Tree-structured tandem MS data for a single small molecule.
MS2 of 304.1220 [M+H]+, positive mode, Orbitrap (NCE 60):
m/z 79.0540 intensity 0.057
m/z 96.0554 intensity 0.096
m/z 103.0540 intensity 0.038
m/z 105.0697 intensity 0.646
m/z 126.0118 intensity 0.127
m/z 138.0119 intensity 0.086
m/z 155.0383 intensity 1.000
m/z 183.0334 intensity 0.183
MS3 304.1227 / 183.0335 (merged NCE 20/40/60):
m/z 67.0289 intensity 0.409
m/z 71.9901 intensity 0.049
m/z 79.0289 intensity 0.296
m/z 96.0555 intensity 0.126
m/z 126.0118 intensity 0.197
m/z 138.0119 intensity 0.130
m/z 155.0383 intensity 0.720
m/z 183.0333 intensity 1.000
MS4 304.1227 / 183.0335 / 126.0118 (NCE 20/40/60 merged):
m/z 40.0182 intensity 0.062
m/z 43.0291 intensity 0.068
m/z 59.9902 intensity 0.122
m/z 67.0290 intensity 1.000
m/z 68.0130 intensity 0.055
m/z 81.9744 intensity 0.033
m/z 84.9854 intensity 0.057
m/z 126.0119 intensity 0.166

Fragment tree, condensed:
C14H18N5OS+, minus C8H11N gives C6H7N4OS+, minus C2H3NO gives C4H4N3S+
Based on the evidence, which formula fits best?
C14H17N5OS
Best-matching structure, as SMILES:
CC(NC(=O)CSc1nc(N)cc(N)n1)c1ccccc1
What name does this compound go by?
2-[(4,6-diaminopyrimidin-2-yl)sulfanyl]-N-(1-phenylethyl)acetamide
